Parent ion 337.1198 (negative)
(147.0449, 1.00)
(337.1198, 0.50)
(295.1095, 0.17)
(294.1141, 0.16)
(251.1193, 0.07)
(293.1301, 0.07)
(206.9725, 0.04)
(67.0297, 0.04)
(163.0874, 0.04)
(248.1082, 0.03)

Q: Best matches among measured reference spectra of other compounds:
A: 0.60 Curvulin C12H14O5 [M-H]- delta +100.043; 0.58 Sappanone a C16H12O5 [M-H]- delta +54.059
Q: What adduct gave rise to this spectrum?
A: [M-H]-
Q: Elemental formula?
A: C19H18N2O4
Q: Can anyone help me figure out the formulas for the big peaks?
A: 295.1095 C17H15N2O3-; 294.1141 C18H16NO3-; 293.1301 C18H17N2O2-; 251.1193 C16H15N2O-; 147.0449 C9H7O2-
Q: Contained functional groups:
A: lactone, amide, benzene ring
Q: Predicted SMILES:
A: CCC(=O)Nc1ccc(NC(=O)CC2OC(=O)c3ccccc32)cc1
Q: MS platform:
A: Orbitrap ID-X
Q: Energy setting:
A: NCE 20%
